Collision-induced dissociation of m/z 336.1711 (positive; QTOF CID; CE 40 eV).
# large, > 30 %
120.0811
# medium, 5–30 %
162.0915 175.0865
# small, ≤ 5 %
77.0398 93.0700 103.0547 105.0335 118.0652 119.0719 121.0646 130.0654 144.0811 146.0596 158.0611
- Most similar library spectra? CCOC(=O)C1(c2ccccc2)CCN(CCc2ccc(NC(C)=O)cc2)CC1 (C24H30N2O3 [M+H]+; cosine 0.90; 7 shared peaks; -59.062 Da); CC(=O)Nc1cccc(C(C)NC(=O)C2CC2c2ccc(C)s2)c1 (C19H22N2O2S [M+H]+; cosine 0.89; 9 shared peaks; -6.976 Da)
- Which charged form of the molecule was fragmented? [M+H]+
- Neutral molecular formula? C20H21N3O2
- Give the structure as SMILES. CC(=O)Nc1cccc(C(C)NCc2cc(-c3ccccc3)on2)c1
